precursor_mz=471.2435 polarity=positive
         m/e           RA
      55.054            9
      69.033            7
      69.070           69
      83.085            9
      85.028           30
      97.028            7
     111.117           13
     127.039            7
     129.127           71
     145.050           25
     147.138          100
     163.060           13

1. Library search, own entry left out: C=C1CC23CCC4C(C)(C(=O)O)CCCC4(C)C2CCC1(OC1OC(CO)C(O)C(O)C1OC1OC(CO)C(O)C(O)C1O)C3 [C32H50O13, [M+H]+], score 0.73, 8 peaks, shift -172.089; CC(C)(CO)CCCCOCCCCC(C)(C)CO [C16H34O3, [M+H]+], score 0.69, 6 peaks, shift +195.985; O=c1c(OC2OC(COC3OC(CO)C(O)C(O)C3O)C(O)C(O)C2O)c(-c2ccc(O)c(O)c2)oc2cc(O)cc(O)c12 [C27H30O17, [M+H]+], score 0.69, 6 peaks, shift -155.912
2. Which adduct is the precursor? [M+H]+
3. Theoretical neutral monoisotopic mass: 470.2363
4. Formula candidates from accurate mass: C20H38O12 (-0.2 ppm), C15H32F6N8S (-2.7 ppm), C21H34N4O8 (-3.1 ppm), C20H40FN2O5PS (-3.7 ppm), C21H40ClFN2O4S (-4.1 ppm); 81 CHNOPSFCl formulas within 5 ppm
5. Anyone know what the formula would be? C20H38O12
6. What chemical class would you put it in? Fatty acyl glycosides
7. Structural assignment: CC(C)CCC(O)CCOC1OC(CO)C(O)C(O)C1OC1OC(CO)C(O)C(O)C1O
8. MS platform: Orbitrap ID-X
9. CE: merged NCE 15/20/60
